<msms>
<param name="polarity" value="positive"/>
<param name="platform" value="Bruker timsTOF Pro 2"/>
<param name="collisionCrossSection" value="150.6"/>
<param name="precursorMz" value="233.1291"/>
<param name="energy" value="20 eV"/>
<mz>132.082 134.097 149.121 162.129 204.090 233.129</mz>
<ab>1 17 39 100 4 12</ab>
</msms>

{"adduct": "[M+H-NH3]+", "neutral_mass": "249.1477", "formula": "C13H19N3O2", "fragments": "204.090 C11H12N2O2+; 162.129 C11H16N+; 149.121 C10H15N+; 134.097 C9H12N+", "smiles": "CCN(CC(=O)NC(N)=O)c1ccc(C)cc1C"}
